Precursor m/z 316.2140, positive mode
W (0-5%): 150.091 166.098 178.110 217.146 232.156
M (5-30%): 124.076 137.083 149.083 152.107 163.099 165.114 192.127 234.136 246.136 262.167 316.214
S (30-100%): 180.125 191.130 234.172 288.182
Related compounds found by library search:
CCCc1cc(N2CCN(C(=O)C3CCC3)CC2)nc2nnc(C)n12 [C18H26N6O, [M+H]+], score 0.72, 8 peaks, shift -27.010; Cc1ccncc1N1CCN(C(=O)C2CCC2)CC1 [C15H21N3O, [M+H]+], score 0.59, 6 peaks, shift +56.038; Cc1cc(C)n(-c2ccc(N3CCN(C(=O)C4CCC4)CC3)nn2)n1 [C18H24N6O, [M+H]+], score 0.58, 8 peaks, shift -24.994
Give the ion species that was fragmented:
[M+H]+
Computed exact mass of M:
315.2059
Formula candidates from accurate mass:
C17H25N5O (+2.6 ppm), C16H30ClN3O (-3.2 ppm), C11H27F2N5O3 (-4.7 ppm); 10 CHNOPSFCl formulas within 10 ppm
Elemental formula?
C17H25N5O
For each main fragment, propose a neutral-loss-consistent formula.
288.182 C15H22N5O+; 234.172 C12H20N5+; 234.136 C11H16N5O+; 191.130 C10H15N4+; 180.125 C8H14N5+
Resolved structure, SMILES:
O=C(C1CCC1)N1CCN(c2cc(NCC3CC3)ncn2)CC1
MS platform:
Bruker timsTOF Pro 2
Which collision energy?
40 eV
Collision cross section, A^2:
187.1
